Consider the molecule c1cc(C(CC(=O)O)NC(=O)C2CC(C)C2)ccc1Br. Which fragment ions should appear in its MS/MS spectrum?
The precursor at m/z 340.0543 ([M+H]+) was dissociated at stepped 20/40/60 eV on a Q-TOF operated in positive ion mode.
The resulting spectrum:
114.092|999 C6H12NO+ / 184.960|415 / 183.976|253 C7H7BrN+ / 77.039|192 C6H5+ / 226.971|149 C9H8BrO2+ / 69.070|139 C5H9+ / 156.965|123 C6H6Br+ / 243.998|114 C9H11BrNO2+ / 208.960|112 C9H6BrO+ / 102.046|105 C8H6+ / 97.066|82 C6H9O+ / 72.045|78 C3H6NO+ / 282.030|53 / 116.108|53
CCS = 173.8
